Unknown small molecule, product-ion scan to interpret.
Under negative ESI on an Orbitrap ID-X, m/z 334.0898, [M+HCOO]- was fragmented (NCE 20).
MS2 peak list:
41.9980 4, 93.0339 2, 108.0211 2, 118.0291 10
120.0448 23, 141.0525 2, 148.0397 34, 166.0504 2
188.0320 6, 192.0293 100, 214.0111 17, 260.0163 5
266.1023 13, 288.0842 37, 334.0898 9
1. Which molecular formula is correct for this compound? C13H14F3NO3
2. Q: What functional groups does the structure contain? aldehyde; carbamate; benzene ring; trifluoromethyl
3. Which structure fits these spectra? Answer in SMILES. CC(C)(C)OC(=O)Nc1cc(C=O)cc(C(F)(F)F)c1
